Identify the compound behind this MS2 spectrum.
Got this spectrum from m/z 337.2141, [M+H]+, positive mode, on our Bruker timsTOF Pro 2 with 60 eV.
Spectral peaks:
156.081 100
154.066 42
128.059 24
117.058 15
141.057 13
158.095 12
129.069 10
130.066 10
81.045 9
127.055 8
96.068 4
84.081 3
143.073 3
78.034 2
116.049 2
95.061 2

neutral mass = 336.2062
precursor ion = C19H25N6+
fragments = 158.095 C11H12N+, 156.081 C11H10N+, 154.066 C11H8N+, 141.057 C10H7N+, 130.066 C9H8N+, 127.055 C10H7+, 96.068 C5H8N2+, 81.045 C4H5N2+
formula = C19H24N6
smiles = Cc1cc(CN2CC(N(C)C)C(n3ccnn3)C2)cc2cccnc12
